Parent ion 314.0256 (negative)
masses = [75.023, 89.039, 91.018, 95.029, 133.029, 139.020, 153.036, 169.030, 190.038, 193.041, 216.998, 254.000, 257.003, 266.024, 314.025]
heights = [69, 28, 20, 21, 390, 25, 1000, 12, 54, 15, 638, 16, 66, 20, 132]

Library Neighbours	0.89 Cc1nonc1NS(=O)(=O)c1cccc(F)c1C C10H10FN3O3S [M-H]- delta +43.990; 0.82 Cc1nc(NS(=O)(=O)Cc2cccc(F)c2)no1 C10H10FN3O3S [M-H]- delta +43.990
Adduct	[M-H]-
Formula	C11H10FN3O5S
Smiles	c1(F)cc(C(=O)OC)ccc1S(=O)(=O)Nc1noc(C)n1
Instrument	Bruker timsTOF Pro 2
Collision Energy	stepped 20/40/60 eV
Ccs	168.9
